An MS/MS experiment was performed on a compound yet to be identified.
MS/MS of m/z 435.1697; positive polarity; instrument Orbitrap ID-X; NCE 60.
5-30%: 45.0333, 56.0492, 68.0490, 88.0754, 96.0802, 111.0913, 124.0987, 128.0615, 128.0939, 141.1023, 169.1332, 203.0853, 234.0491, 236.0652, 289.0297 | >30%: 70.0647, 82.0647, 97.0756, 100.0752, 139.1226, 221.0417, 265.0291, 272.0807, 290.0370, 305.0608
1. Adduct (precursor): [M+H]+
2. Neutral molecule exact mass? 434.1640
3. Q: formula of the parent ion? C23H26F3N2OS+
4. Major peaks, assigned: 265.0291 C14H8F3S+; 100.0752 C5H10NO+; 97.0756 C5H9N2+
5. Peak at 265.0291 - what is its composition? C14H8F3S+
6. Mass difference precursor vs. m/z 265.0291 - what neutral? C9H18N2O
7. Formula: C23H25F3N2OS
8. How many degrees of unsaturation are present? 11
9. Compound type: 1-benzothiopyrans
10. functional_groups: alcohol, tertiary amine, benzene ring, piperazine, trifluoromethyl
11. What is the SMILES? OCCN1CCN(CCC=C2c3ccccc3Sc3ccc(C(F)(F)F)cc32)CC1
12. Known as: Flupenthixol
